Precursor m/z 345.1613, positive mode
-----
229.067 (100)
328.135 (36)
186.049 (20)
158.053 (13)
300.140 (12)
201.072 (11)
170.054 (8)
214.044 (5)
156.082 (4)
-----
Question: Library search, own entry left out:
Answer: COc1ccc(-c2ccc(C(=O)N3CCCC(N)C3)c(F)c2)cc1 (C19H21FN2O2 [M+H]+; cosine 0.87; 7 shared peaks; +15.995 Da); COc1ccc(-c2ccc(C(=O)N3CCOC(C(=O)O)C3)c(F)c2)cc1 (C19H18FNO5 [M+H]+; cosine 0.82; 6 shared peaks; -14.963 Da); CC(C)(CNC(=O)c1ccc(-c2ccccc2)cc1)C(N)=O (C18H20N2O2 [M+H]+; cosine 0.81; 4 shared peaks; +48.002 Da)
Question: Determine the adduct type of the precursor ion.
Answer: [M+H]+
Question: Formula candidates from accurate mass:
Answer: C19H21FN2O3 (+1.2 ppm), C14H24F4N2OS (-1.5 ppm), C12H29N2O5PS (+1.6 ppm), C16H26Cl2N4 (+1.7 ppm), C11H26ClFN6OS (-6.1 ppm); 60 CHNOPSFCl formulas within 10 ppm
Question: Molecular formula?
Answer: C19H21FN2O3
Question: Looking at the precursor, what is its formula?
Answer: C19H22FN2O3+
Question: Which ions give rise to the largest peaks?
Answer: 328.135 C19H19FNO3+, 300.140 C18H19FNO2+, 229.067 C14H10FO2+, 186.049 C12H7FO+, 158.053 C11H7F+
Question: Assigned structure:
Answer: COc1ccc(-c2ccc(C(=O)NCC(C)(C)C(N)=O)c(F)c2)cc1
Question: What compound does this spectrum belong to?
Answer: 3-({3-fluoro-4'-methoxy-[1,1'-biphenyl]-4-yl}formamido)-2,2-dimethylpropanamide
Question: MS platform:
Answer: Bruker timsTOF Pro 2
Question: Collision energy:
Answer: stepped 20/40/60 eV
Question: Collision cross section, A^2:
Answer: 187.1
